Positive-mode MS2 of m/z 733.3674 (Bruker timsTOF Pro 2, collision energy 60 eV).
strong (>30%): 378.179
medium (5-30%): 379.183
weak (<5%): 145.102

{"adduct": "[2M+Na]+", "formula": "C20H25N3O3", "precursor_ion": "C40H50N6NaO6+", "groups": "amide, methoxy, benzene ring, pyrrolidine", "smiles": "COC1CC(c2nnc(C)o2)N(C(=O)C2(C)CCCc3ccccc32)C1"}
